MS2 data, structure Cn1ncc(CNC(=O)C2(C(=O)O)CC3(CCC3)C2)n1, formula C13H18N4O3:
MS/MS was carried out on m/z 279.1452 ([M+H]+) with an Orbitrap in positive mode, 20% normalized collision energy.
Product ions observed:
idx | m/e | Height [%]
1 | 91.0539 | 3
2 | 93.0695 | 30
3 | 96.0552 | 100
4 | 113.0818 | 6
5 | 114.0658 | 6
6 | 121.0644 | 18
7 | 188.1180 | 3
8 | 205.1445 | 4
9 | 216.1129 | 4
10 | 233.1396 | 76
11 | 261.1344 | 41
12 | 279.1452 | 3
